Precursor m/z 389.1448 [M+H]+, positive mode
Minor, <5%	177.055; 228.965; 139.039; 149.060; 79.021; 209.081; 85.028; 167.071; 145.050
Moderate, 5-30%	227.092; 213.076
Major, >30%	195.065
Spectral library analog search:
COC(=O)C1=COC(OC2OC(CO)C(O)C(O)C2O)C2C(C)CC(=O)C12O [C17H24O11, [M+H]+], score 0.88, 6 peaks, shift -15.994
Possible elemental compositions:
C15H24ClF3N2O4 (-0.4 ppm), C17H24O10 (+1.5 ppm), C11H22F6N4O2S (+2.0 ppm); 66 CHNOPSFCl formulas within 5 ppm
Best-fit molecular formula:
C17H24O10
Which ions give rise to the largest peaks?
227.092 C11H15O5+; 213.076 C10H13O5+; 195.065 C10H11O4+; 177.055 C10H9O3+
To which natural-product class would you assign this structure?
Terpenoids > Monoterpenoids > Iridoids monoterpenoids
Proposed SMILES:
COC(=O)C1=COC(OC2OC(CO)C(O)C(O)C2O)C2C(C)CC(=O)C12
Compound:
Verbenalin
Genus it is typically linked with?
Verbena
Which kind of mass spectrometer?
Orbitrap ID-X
Collision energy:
20% (normalized)
